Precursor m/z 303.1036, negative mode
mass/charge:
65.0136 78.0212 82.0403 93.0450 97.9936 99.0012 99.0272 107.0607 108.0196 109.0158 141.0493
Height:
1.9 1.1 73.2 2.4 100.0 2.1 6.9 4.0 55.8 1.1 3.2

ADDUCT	[M-H]-
CANDIDATE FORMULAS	C13H16N6OS (+0.8 ppm), C10H14F2N6O3 (+4.4 ppm), C11H22ClFO6 (+6.5 ppm); 48 CHNOPSFCl formulas within 10 ppm
FORMULA	C13H16N6OS
FRAGMENTS	141.0493 C6H9N2S-; 108.0196 C4H2N3O-; 97.9936 C3H2N2S-; 82.0403 C3H4N3-
GROUPS	nitrile, urea, pyrazole, thiazole
SMILES	CCCc1csc(NC(=O)Nc2ccn(CCC#N)n2)n1
INSTRUMENT	Bruker timsTOF Pro 2
COLLISION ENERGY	60 eV
CCS	181.3
